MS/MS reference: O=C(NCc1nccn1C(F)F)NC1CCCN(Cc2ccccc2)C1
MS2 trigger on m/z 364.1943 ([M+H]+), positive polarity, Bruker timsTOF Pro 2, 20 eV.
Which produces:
364.195 / 51% = C18H24F2N5O+, 217.134 / 100% = C13H17N2O+, 191.155 / 23% = C12H19N2+, 174.128 / 7% = C12H16N+, 174.048 / 6% = C6H6F2N3O+, 148.069 / 10% = C5H8F2N3+, 131.042 / 3% = C5H5F2N2+, 91.055 / 2%
